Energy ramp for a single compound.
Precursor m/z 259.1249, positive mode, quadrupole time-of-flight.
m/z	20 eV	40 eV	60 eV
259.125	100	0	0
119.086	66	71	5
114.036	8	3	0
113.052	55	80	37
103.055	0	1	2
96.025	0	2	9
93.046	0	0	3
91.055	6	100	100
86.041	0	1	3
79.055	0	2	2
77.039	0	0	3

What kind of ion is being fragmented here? [M+H]+. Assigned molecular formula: C15H15FN2O. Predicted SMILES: CC(C)(C(=O)Nc1ccncc1F)c1ccccc1. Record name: N-(3-fluoropyridin-4-yl)-2-methyl-2-phenylpropanamide.
